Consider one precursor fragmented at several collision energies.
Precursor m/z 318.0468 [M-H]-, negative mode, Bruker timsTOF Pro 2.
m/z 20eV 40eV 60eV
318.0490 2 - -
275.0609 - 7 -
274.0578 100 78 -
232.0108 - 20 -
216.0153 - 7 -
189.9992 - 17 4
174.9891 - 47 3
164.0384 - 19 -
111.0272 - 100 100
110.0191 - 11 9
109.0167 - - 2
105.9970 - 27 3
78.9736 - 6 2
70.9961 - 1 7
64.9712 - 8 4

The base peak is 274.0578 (C11H16NO3S2-) when the collision energy is low and 111.0272 (C6H7S-) when it is high.
Note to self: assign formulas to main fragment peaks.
274.0578 C11H16NO3S2-; 232.0108 C8H10NO3S2-; 189.9992 C6H8NO2S2-; 174.9891 C6H7O2S2-; 164.0384 C5H10NO3S-; 111.0272 C6H7S-; 110.0191 C6H6S-; 105.9970 C2H4NO2S-
Elemental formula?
C12H17NO5S2
SMILES:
c1(S(=O)(=O)N2CCOCC2CC(=O)O)sc(C)cc1C
